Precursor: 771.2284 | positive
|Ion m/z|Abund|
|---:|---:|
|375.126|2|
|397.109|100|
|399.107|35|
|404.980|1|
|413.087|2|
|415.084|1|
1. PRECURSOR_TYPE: [2M+Na]+
2. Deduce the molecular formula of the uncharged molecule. C20H20ClFN2O2
3. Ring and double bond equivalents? 11
4. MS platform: Bruker timsTOF Pro 2
5. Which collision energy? 20 eV
6. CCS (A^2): 263.5
